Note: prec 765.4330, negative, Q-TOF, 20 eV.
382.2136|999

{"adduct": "[2M-H]-", "neutral_mass": "383.2209", "formula": "C22H29N3O3", "fragments": "382.2136 C22H28N3O3-"}
